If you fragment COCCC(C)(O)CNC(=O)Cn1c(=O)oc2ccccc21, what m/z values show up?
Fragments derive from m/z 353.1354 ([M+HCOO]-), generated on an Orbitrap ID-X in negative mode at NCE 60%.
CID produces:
41.998 66 CNO-
44.998 265
92.050 56 C6H6N-
118.029 71 C7H4NO-
120.045 999 C7H6NO-
134.024 52 C7H4NO2-
148.040 223 C8H6NO2-
161.071 71 C9H9N2O-
